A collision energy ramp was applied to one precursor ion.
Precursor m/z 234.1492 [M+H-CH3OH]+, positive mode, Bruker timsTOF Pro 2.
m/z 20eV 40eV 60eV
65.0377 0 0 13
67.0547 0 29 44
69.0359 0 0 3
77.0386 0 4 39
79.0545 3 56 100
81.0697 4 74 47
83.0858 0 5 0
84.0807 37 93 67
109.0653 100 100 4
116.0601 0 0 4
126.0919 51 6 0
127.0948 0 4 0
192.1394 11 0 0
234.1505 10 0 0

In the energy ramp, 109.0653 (C7H9O+) starts as the base peak and 79.0545 (C6H7+) ends as it.
Molecular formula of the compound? C15H23NO3. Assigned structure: COC(=O)CC1(NC(=O)CC2C=CCC2)CCCC1.
